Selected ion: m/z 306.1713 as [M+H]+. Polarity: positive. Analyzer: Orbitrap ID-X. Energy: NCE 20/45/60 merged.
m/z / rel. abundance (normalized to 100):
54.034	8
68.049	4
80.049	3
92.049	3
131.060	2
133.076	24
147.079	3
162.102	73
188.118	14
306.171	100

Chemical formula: C18H19N5. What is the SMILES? Cc1cc(N2CC(n3cnc4ccccc43)C2)nc(C2CC2)n1.
